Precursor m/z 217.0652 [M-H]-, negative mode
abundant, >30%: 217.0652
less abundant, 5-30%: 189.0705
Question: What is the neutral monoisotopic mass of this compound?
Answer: 218.0732
Question: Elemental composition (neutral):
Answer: C16H10O
Question: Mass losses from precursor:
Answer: CO (carbon monoxide) to 189.0705
Question: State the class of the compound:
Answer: Pyrenes
Question: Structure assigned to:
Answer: 1-HYDROXYPYRENE
Question: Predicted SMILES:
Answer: Oc1ccc2ccc3cccc4ccc1c2c34
Question: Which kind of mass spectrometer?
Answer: Orbitrap ID-X
Question: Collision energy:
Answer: merged NCE 20/60/75
